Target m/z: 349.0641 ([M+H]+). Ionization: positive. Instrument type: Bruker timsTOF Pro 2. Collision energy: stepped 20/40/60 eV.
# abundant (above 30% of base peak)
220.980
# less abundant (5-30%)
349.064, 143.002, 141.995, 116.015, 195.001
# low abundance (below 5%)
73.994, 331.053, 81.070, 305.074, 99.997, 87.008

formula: C11H16N4O5S2
smiles: CS(=O)(=O)Nc1nnc(NC(=O)C(C(=O)O)C2CCCC2)s1
